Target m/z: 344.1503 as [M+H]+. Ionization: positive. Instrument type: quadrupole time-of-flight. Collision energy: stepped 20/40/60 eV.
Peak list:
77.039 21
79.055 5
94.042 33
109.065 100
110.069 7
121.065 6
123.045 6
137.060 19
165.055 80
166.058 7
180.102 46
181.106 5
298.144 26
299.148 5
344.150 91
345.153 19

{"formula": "C19H21NO5", "groups": "carboxylic acid; methoxy; tertiary amine; benzene ring", "smiles": "C1(CN(C)C(C(=O)O)c2cccc(OC)c2)COc2ccccc2O1"}
